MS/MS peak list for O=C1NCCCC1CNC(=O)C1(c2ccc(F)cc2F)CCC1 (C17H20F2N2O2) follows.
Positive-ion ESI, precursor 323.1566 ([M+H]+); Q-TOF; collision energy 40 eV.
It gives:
84.0809(0.02) = C5H10N+
100.0762(0.05) = C5H10NO+
112.0762(0.25) = C6H10NO+
127.0358(0.52) = C7H5F2+
129.1029(0.02) = C6H13N2O+
139.0360(0.26) = C8H5F2+
147.0608(0.06) = C10H8F+
152.0436(0.02) = C9H6F2+
153.0515(0.07) = C9H7F2+
165.0515(0.03) = C10H7F2+
167.0674(1.00) = C10H9F2+
